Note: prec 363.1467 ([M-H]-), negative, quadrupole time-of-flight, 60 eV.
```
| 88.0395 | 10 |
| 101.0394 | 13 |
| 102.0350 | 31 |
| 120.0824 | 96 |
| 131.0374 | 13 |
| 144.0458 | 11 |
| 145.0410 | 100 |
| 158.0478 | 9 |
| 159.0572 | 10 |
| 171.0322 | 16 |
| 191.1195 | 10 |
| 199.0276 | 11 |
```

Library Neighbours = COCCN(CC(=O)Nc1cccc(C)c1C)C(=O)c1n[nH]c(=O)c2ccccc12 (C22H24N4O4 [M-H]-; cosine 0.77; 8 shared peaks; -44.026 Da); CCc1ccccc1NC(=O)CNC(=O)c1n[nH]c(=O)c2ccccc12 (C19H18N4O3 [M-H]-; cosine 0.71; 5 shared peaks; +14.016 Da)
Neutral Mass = 364.1535
Candidate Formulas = C20H20N4O3 (+1.2 ppm), C10H26FN4O7P (+4.6 ppm), C13H25FN6OS2 (+6.7 ppm), C10H21ClF4N8 (+7.1 ppm), C10H24N10OS2 (-9.9 ppm); 84 CHNOPSFCl formulas within 10 ppm
Formula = C20H20N4O3
Precursor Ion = C20H19N4O3-
Rdbe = 13
Smiles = Cc1ccc(C)c(NC(=O)CN(C)C(=O)c2n[nH]c(=O)c3ccccc23)c1
